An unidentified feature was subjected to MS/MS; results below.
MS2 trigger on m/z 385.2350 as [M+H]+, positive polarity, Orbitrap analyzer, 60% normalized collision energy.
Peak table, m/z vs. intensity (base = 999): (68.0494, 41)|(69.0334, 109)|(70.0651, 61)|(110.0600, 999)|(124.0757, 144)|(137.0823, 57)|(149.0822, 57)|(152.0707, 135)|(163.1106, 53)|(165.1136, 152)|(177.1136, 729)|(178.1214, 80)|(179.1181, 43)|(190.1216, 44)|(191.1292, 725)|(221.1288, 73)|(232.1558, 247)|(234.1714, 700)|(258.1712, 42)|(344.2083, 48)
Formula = C20H28N6O2
Smiles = CCC1CN2C=NC(N3CCN(C(=O)CCc4c(C)noc4C)CC3)=CC2=N1
Name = 3-(3,5-DIMETHYL-1,2-OXAZOL-4-YL)-1-(4-{2-ETHYL-2H,3H-IMIDAZO[1,2-C]PYRIMIDIN-7-YL}PIPERAZIN-1-YL)PROPAN-1-ONE
